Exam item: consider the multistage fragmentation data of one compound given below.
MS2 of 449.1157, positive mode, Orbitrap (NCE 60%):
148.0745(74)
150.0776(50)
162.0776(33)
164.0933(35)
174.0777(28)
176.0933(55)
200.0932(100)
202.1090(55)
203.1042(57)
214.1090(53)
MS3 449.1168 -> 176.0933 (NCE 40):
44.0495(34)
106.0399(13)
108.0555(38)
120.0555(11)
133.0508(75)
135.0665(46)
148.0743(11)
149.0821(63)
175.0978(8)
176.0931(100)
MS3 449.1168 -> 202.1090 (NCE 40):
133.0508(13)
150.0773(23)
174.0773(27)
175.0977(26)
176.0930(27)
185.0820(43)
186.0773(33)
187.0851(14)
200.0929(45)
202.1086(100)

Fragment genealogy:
C19H22ClN6O3S+ -(C11H12ClNO3S)-> C8H10N5+
C19H22ClN6O3S+ -(C9H10ClNO3S)-> C10H12N5+
adduct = [M+H]+
formula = C19H21ClN6O3S
smiles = COc1ccc(Cl)cc1S(=O)(=O)N1CC2CN(c3ncnc4c3ncn4C)CC2C1
